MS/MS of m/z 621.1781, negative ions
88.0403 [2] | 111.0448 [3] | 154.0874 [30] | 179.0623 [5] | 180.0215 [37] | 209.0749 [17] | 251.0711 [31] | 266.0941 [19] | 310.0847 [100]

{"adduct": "[2M-H]-", "formula": "C15H18ClNO4", "rdbe": "7", "smiles": "CN(CC(=O)O)C(=O)C1(c2ccccc2Cl)CCOCC1", "instrument": "Bruker timsTOF Pro 2", "collision_energy": "60 eV", "ccs": "234.4"}
